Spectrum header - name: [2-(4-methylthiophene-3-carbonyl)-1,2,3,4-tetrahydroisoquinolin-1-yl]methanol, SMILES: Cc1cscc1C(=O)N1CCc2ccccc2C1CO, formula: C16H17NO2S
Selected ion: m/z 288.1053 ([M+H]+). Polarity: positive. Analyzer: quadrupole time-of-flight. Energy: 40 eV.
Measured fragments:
146.0972   0.026
129.0702   0.029
125.0062   1.000
97.0110   0.122
